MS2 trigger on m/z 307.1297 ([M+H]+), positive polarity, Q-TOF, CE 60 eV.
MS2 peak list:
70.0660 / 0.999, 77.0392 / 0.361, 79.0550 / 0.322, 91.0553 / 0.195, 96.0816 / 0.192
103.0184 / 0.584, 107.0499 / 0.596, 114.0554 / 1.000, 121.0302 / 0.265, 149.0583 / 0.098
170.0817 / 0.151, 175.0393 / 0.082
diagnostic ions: 77.0392 = phenyl; 70.0660 = pyrrolinium (proline/pyrrolidine immonium)
formula: C15H18N2O5
smiles: NC(=O)c1ccc(OCCC(=O)N2CCCC2C(=O)O)cc1
name: (2R)-1-[3-(4-carbamoylphenoxy)propanoyl]pyrrolidine-2-carboxylic acid
